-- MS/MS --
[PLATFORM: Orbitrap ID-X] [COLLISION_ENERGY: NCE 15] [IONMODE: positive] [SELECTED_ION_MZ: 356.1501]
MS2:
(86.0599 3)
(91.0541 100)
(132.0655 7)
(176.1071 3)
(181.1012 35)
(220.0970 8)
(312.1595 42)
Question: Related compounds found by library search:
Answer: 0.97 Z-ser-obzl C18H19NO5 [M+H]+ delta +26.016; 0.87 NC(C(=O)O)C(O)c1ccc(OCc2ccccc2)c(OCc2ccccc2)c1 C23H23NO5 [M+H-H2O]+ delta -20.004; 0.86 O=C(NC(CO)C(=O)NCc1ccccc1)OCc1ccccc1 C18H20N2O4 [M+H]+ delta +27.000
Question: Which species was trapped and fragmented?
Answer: [M+H]+
Question: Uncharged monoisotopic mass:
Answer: 355.1420
Question: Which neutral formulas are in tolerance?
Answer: C13H18F5N5O (-0.9 ppm), C20H21NO5 (+2.4 ppm), C14H23F2NO7 (-4.0 ppm); 29 CHNOPSFCl formulas within 5 ppm
Question: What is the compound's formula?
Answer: C20H21NO5
Question: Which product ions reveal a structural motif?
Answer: 91.0541 = benzyl/tropylium
Question: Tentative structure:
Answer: C(OC(=O)N1CC(O)CC1C(=O)OCc1ccccc1)c1ccccc1
